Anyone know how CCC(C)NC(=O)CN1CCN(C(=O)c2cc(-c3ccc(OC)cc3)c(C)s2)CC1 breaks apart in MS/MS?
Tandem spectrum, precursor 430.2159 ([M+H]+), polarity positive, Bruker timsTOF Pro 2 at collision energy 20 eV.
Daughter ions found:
major, >30%: 231.048 [C13H11O2S+] 430.217 [C23H32N3O3S+] | moderate, 5-30%: 99.092 [C5H11N2+] 226.156 [C11H20N3O2+] 329.133 [C18H21N2O2S+] | minor, <5%: 198.161 [C10H20N3O+]
Ion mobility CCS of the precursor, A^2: 225.5
